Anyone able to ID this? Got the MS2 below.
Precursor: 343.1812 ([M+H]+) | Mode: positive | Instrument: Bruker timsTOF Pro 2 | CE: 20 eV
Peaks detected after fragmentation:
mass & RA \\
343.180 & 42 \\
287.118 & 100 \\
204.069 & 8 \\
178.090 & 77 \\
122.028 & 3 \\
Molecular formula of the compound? C15H26N4O3S
Any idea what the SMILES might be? CC(C)(C)n1cc(NC(=O)N2CCC(C)(C)S(=O)(=O)CC2)cn1
